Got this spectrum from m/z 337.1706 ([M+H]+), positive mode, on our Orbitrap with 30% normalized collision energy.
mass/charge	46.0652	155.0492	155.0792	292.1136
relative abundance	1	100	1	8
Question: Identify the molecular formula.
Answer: C21H21FN2O
Question: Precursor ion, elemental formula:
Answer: C21H22FN2O+
Question: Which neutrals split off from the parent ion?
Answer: C2H7N (dimethylamine or ethylamine) to 292.1136
Question: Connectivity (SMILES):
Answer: N(CC(c1ccc(F)cc1)N(C)C)C(=O)c1ccc2ccccc2c1
